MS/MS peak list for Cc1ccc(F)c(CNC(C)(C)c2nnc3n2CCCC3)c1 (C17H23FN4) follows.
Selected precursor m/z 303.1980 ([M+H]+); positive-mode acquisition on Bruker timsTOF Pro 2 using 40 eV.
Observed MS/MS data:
 ProductMz  rel. int.
   82.0408         21
  103.0549         25
  123.0613        999
  124.0880        788
  180.1194        177
CCS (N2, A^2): 167.9
